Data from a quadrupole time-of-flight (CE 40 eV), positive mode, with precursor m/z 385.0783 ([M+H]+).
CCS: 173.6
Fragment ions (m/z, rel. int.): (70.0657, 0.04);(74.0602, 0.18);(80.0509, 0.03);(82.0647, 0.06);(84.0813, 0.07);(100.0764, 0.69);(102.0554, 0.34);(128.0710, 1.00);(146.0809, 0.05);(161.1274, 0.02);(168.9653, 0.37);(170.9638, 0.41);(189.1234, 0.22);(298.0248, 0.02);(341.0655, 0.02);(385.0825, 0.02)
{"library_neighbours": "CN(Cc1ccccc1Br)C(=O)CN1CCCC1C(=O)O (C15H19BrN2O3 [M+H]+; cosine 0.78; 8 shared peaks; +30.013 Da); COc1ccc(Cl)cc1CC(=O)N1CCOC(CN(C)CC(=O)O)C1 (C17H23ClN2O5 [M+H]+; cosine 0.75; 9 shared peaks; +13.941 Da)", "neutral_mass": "384.0685", "formula": "C16H21BrN2O4", "precursor_ion": "C16H22BrN2O4+", "fragments": "189.1234 C8H17N2O3+, 168.9653 C7H6Br+, 128.0710 C6H10NO2+, 102.0554 C4H8NO2+, 100.0764 C5H10NO+, 84.0813 C5H10N+, 82.0647 C5H8N+, 74.0602 C3H8NO+", "diagnostic_ions": "100.0764 = methylene-morpholinium", "smiles": "CN(CC(=O)O)CC1CN(C(=O)Cc2cccc(Br)c2)CCO1"}
